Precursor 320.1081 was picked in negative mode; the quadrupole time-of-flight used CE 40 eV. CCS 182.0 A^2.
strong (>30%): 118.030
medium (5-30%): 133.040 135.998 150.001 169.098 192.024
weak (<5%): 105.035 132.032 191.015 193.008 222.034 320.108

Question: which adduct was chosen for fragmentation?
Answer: [M-H]-
Question: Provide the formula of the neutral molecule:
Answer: C15H19N3O3S
Question: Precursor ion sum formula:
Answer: C15H18N3O3S-
Question: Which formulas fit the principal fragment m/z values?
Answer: 192.024 C8H6N3OS-; 135.998 C5H2N3S-
Question: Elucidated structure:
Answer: Oc1ccc(-c2nnc(NCCC3(O)CCOCC3)s2)cc1
Question: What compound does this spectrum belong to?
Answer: 4-(2-{[5-(4-hydroxyphenyl)-1,3,4-thiadiazol-2-yl]amino}ethyl)oxan-4-ol
